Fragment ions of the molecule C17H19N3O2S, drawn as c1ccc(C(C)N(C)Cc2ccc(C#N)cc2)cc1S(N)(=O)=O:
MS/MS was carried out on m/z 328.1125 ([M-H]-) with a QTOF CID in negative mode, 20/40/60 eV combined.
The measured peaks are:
-----
78.9734 [3] [HNO2S-]
79.9820 [17] [H2NO2S-]
117.0465 [4]
118.0666 [21] [C8H8N-]
120.0810 [3] [C8H10N-]
133.0763 [4] [C8H9N2-]
168.0247 [8]
182.0287 [78] [C8H8NO2S-]
184.0438 [64] [C8H10NO2S-]
197.0391 [21] [C8H9N2O2S-]
328.1133 [100] [C17H18N3O2S-]
-----
CCS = 182.3
